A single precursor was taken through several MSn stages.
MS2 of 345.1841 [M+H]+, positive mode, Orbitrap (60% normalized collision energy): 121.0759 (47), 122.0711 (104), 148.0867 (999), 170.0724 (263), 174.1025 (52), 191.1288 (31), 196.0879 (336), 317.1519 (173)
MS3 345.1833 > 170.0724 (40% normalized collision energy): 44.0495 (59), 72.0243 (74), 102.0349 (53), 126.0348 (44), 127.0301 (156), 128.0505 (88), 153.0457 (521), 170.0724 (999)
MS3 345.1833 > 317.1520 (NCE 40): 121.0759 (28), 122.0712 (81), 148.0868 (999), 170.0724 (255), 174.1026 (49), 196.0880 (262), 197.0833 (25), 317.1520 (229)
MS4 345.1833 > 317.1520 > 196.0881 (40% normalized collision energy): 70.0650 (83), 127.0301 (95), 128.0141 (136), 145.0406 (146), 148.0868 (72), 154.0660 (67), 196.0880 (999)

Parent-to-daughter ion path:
C17H22FN6O+ -(C10H13N3)-> C7H9FN3O+
C17H22FN6O+ -(C2H4)-> C15H18FN6O+ -(C6H7N3)-> C9H11FN3O+
1. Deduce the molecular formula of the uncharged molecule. C17H21FN6O
2. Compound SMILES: Cc1nc(N2CCN(c3cc(C4CCC4)ncn3)CC2)[nH]c(=O)c1F
